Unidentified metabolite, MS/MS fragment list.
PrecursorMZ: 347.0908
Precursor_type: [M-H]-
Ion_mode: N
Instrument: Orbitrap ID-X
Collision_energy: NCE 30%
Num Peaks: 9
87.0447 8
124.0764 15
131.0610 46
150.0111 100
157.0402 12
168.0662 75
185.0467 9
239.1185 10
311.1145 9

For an [M-H]- ion, the uncharged species has mass 347.0908 + 1.0073 = 348.0981 Da.
Exam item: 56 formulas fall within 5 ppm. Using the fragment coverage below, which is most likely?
C12H15F3N6OS +0.2 ppm, 94%
C10H18ClN8O2P +0.5 ppm, 97%
C15H17N4O4P -1.9 ppm, 97%
C16H17ClN4O3 -2.4 ppm, 100%
C17H12N6O3 +2.8 ppm, 93%
Second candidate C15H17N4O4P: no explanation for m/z 311.1145. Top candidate C16H17ClN4O3: C16H15N4O3-.
On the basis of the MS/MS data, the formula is C16H17ClN4O3 (-2.4 ppm; 10 rings and double bonds).
Identify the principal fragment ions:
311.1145 C16H15N4O3-, loss of hydrogen chloride (ClH)
185.0467 C9H5N4O-, loss of C7H11ClO2
168.0662 C8H10NO3-, loss of C8H6ClN3
157.0402 C9H5N2O-, loss of C7H11ClN2O2
124.0764 C7H10NO-, loss of C9H6ClN3O2
87.0447 C4H7O2-, loss of C12H9ClN4O
Fragment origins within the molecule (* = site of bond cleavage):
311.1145 *c1ccccc1-n1nncc1C(=O)NC1CCC(C(=O)O)CC1
185.0467 *NC(=O)c1cnnn1-c1ccccc1*
168.0662 *C(=O)NC1CCC(C(=O)O)CC1
Formula C16H17ClN4O3 - structure O=C(NC1CCC(C(=O)O)CC1)c1cnnn1-c1ccccc1Cl.
